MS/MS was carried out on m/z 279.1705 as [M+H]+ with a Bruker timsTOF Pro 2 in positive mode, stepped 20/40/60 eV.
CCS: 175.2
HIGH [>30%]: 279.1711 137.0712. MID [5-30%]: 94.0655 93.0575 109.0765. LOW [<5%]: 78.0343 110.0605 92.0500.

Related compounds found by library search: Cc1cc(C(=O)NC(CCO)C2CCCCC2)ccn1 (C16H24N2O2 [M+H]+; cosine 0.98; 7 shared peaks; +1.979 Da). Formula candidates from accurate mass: C15H22N2O3 (+0.7 ppm), C13H24F2N2S (+1.4 ppm), C8H22N8OS (-1.8 ppm), C10H23ClN6O (+3.7 ppm), C13H19FN6 (-8.3 ppm); 13 CHNOPSFCl formulas within 10 ppm. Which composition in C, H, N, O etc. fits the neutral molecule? C15H22N2O3. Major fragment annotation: 137.0712 C7H9N2O+, 94.0655 C6H8N+, 93.0575 C6H7N+. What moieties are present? amide; alcohol; pyridine. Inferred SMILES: C1CC(C(CCO)NC(=O)c2ccnc(C)c2)CCO1.
